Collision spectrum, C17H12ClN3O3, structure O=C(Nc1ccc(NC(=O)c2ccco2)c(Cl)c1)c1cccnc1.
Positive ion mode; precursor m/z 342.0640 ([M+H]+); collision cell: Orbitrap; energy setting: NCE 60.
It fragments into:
strong (>30%): 106.028 [C6H4NO+] 95.012 [C5H3O2+] 78.033 [C5H4N+]
medium (5-30%): 96.044 80.049 [C5H6N+] 220.016 [C11H7ClNO2+]
weak (<5%): 324.054 [C17H11ClN3O2+] 79.041 [C5H5N+]
